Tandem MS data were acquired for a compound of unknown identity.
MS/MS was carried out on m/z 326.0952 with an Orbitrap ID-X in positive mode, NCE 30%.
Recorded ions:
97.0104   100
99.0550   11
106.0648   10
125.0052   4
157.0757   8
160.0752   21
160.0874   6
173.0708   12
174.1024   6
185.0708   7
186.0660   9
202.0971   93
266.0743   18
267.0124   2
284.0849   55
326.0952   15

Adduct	[M+H]+
Formula	C17H15N3O2S
Smiles	O=C1CC(c2noc(Cc3cccs3)n2)CN1c1ccccc1
